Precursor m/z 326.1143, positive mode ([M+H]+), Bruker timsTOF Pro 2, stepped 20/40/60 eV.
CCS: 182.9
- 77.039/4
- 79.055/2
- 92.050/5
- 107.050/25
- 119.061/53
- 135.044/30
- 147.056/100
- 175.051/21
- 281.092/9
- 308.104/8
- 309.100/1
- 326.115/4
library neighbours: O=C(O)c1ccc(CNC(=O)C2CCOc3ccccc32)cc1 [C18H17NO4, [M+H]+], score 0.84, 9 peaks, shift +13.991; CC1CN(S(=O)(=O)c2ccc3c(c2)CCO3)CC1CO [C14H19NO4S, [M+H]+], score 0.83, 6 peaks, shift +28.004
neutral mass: 325.1063
candidate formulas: C10H12F5N7 (-1.3 ppm), C17H15N3O4 (+2.4 ppm), C9H19F4N3O3S (-4.0 ppm), C13H21ClFNO5 (-6.8 ppm), C11H20ClN3O6 (+9.1 ppm); 56 CHNOPSFCl formulas within 10 ppm
formula: C17H15N3O4
fragments: 147.056 C8H7N2O+; 135.044 C8H7O2+; 119.061 C7H7N2+
diagnostic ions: 77.039 = phenyl
smiles: O=C(Cn1c(=O)[nH]c2ccccc21)NCc1ccc(C(=O)O)cc1
name: 4-{[2-(2-oxo-2,3-dihydro-1H-1,3-benzodiazol-1-yl)acetamido]methyl}benzoic acid
